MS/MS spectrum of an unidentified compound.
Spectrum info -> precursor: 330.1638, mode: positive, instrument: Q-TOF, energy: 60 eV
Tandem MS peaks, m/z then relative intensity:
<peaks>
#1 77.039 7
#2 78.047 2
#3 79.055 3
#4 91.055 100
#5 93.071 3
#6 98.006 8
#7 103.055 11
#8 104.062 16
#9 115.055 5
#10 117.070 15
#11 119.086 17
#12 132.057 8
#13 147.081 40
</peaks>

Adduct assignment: [M+H]+. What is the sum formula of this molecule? C18H23N3OS. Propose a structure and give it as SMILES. CC(C)c1ccc(C(=O)N2CCN(Cc3cncs3)CC2)cc1.
